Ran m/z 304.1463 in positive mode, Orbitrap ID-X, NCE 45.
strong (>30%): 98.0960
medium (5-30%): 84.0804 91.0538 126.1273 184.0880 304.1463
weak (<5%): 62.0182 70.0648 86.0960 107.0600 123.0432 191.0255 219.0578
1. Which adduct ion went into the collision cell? [M+H]+
2. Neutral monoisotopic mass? 303.1390
3. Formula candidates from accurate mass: C18H22ClNO (+0.1 ppm), C17H22NO2P (+0.7 ppm), C11H21F4N3S (-0.7 ppm), C10H24Cl2FN5 (-0.8 ppm); 14 CHNOPSFCl formulas within 5 ppm
4. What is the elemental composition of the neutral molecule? C18H22ClNO
5. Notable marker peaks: 84.0804 = tetrahydropyridinium (piperidine type)
6. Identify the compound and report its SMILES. Clc1ccc(OCCCN2CCCCC2)c2ccccc12
